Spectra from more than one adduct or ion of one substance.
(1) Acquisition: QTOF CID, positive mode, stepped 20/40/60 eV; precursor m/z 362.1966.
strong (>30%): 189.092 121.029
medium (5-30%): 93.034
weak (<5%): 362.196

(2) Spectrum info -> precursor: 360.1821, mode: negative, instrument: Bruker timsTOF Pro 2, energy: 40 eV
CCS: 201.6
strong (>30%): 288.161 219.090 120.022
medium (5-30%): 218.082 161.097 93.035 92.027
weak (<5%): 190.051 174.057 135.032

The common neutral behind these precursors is 361.1893 from 362.1966 as [M+H]+, 361.1894 from 360.1821 as [M-H]-.
1. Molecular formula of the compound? C20H27NO5
2. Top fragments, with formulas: from the [M-H]- precursor, 288.161 C17H22NO3-; 219.090 C12H13NO3-; 161.097 C11H13O-; 120.022 C7H4O2-; 92.027 C6H4O-
3. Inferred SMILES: O=C(O)CCN(C(=O)c1ccc(OC2CCCC2)cc1)C1CCOCC1
4. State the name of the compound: 3-{1-[4-(cyclopentyloxy)phenyl]-N-(oxan-4-yl)formamido}propanoic acid
